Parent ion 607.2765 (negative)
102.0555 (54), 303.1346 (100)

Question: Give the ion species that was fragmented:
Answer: [2M-H]-
Question: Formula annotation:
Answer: C16H20N2O4
Question: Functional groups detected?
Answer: carboxylic acid, amide, lactam, benzene ring
Question: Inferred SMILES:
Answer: CC(C)(NC(=O)Cc1ccc(N2CCCC2=O)cc1)C(=O)O
Question: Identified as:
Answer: 2-methyl-2-{2-[4-(2-oxopyrrolidin-1-yl)phenyl]acetamido}propanoic acid
Question: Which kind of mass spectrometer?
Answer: Bruker timsTOF Pro 2
Question: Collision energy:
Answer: 40 eV
Question: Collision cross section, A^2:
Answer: 234.4
